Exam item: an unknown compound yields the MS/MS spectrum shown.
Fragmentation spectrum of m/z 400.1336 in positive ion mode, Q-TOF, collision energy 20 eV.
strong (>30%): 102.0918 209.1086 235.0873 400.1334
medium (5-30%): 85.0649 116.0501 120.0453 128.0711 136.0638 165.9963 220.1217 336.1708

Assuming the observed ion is [M+H]+, M is 400.1336 - 1.0073 = 399.1263 Da.
Formula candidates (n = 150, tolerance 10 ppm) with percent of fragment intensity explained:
C13H27ClN5O3PS +0.6 ppm, 88%
C19H19FN5O2P +0.7 ppm, 92%
C11H23FN7O4PS +2.3 ppm, 100%
C20H21N3O4S +2.6 ppm, 100%
Tied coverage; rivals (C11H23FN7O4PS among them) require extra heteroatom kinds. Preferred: C20H21N3O4S, +2.6 ppm, RDBE 12.
Main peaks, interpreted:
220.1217 C12H16N2O2+, loss of C8H6NO2S
165.9963 C7H4NO2S+, loss of C13H18N2O2
136.0638 C7H8N2O+, loss of C13H14NO3S
128.0711 C6H10NO2+, loss of C14H12N2O2S
120.0453 C7H6NO+, loss of C13H16N2O3S
116.0501 C8H6N+, loss of C12H16N2O4S
102.0918 C5H12NO+, loss of C15H10N2O3S
85.0649 C5H9O+, loss of C15H13N3O3S
In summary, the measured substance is N#Cc1ccc(CS(=O)(=O)Nc2ccccc2C(=O)NCC2CCCO2)cc1, of composition C20H21N3O4S.
Some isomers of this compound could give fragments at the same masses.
